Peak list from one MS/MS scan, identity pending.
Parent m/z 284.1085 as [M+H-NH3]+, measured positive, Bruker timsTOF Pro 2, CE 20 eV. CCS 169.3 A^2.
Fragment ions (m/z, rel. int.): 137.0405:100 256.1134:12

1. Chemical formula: C17H17FN2O2
2. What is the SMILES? Cc1cc(C(=O)NC(C)(C(N)=O)c2ccccc2)ccc1F
